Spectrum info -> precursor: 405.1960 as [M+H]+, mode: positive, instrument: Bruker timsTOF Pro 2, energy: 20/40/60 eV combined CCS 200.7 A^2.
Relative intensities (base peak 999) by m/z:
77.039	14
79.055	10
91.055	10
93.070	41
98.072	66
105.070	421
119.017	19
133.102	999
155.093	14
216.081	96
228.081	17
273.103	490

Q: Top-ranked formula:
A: C20H28N4O3S
Q: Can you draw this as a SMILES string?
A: Cc1cccc(C(C)(C)NCC(=O)Nc2cc(C)nn2C2CCS(=O)(=O)C2)c1
